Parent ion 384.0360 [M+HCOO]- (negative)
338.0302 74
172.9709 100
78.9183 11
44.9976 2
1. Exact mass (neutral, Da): 339.0383
2. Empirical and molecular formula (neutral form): C14H15BrFN3O
3. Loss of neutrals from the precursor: CH2O2 (formic acid from the adduct) to 338.0302
4. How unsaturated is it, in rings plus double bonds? 8
5. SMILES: Cc1nn(CCC(=O)Nc2ccc(F)cc2)c(C)c1Br
6. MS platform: Orbitrap ID-X
7. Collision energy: NCE 15/20/60 merged
